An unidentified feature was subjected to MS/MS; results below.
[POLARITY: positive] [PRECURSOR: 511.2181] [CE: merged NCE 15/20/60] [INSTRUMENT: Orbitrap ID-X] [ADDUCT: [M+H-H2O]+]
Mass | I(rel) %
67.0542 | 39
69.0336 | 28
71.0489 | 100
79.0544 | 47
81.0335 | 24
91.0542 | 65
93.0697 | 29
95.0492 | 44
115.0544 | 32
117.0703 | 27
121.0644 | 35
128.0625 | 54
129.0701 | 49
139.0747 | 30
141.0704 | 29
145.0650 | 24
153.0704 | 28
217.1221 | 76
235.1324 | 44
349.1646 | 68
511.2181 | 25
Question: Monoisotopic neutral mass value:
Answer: 528.2207
Question: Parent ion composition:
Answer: C25H35O11+
Question: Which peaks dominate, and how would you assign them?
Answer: 349.1646 C19H25O6+, 217.1221 C14H17O2+, 128.0625 C10H8+, 91.0542 C7H7+, 71.0489 C4H7O+
Question: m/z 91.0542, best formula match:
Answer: C7H7+
Question: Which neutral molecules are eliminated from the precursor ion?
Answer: C6H10O5 (an anhydrohexose) to 349.1646
Question: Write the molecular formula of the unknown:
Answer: C25H36O12
Question: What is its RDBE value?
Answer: 8
Question: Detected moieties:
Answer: alcohol, glycoside, alkyne
Question: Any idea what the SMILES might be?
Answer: OCC=CC#CC#CC=CCCC(CCO)OC1OC(CO)C(O)C(O)C1OC1OCC(O)C(O)C1O
Question: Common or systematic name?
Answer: Coreoside b
